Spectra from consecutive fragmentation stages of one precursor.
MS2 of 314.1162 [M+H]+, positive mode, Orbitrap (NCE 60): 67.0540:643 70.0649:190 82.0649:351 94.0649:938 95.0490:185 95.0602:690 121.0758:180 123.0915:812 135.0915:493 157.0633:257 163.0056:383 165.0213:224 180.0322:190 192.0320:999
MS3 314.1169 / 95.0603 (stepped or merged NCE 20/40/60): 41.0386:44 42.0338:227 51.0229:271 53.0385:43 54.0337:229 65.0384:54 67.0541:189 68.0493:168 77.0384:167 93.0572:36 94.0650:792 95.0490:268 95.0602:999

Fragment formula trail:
C16H17ClN5+, minus C11H10ClN3 gives C5H7N2+
Assigned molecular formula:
C16H16ClN5
Write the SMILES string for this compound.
Cc1nccn1CC1CN(c2ncnc3ccc(Cl)cc23)C1
